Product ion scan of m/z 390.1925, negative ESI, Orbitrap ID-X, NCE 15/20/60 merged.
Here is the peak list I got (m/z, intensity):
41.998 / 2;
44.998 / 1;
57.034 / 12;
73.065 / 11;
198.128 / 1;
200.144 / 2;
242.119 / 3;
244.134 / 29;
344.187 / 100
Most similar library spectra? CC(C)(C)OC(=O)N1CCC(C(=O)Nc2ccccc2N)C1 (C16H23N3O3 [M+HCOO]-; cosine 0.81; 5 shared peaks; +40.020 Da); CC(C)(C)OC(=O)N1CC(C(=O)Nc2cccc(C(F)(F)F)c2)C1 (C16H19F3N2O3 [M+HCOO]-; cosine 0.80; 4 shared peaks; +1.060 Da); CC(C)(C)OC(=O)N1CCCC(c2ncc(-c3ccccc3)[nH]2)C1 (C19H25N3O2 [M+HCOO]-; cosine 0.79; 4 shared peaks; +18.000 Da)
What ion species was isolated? [M+HCOO]-
Give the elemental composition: C20H27NO4
Translate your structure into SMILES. C1CC2(CCN1C(=O)OC(C)(C)C)CC(CC(=O)O)c1ccccc12
